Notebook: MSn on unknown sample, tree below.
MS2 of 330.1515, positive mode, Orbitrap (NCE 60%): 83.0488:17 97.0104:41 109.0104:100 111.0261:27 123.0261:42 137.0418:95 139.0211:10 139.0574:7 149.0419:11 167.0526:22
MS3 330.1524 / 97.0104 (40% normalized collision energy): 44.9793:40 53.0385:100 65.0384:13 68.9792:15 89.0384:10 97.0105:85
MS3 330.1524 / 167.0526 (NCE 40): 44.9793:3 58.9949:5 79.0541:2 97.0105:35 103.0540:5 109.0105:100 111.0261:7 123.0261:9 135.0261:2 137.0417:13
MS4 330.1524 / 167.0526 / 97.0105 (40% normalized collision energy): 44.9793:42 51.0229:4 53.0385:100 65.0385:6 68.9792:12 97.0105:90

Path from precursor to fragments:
C19H24NO2S+, minus C14H19NO2 gives C5H5S+
C19H24NO2S+, minus C10H13NO gives C9H11OS+, minus C4H6O gives C5H5S+
Precursor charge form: [M+H]+. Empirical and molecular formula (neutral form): C19H23NO2S. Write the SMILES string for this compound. Cc1cc(C)cc(C)c1NC(=O)C1(c2cccs2)CCOCC1.
